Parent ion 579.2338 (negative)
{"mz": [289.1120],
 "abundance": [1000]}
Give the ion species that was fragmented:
[2M-H]-
Which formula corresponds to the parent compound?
C14H18N4OS
Instrument:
Bruker timsTOF Pro 2
Energy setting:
20 eV
CCS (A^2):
245.7
